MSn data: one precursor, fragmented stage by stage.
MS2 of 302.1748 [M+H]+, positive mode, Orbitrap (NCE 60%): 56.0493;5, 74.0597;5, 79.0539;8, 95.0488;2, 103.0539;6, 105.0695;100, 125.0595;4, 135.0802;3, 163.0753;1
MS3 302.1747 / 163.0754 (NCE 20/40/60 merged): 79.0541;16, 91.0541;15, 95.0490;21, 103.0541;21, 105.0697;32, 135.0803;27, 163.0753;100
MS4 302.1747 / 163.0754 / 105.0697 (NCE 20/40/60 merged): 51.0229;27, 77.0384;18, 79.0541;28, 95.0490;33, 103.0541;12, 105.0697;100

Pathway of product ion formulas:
C18H24NO3+, minus C8H13NO gives C10H11O2+, minus C2H2O2 gives C8H9+
- Determine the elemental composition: C18H23NO3
- SMILES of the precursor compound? COc1cccc(OCC(O)CNC(C)c2ccccc2)c1
